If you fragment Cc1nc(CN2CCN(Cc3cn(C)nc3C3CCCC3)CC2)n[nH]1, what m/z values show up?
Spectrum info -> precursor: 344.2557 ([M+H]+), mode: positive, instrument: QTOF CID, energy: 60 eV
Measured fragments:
strong: m/z 97.077 [C5H9N2+]	109.077 [C6H9N2+]
medium: m/z 67.055 [C5H7+]	163.123 [C10H15N2+]
weak: m/z 82.066 [C5H8N+]	84.068 [C4H8N2+]	94.066 [C6H8N+]	121.076 [C7H9N2+]	133.076 [C8H9N2+]	147.092 [C9H11N2+]	161.108 [C10H13N2+]
CCS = 191.4
